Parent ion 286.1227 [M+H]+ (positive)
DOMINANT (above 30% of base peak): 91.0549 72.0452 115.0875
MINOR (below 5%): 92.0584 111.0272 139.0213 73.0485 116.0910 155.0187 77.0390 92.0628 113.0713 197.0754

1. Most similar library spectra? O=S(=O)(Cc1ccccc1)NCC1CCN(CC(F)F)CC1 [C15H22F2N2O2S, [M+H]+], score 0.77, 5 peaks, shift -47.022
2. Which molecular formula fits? C12H19N3O3S
3. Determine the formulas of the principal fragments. 139.0213 C7H7OS+, 115.0875 C5H11N2O+, 111.0272 C6H7S+, 91.0549 C7H7+, 72.0452 C3H6NO+
4. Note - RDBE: 5
5. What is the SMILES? Cc1ccccc1S(=O)(=O)NCCNC(=O)N(C)C
6. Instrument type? Bruker timsTOF Pro 2
7. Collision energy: 40 eV
8. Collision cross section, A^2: 161.8
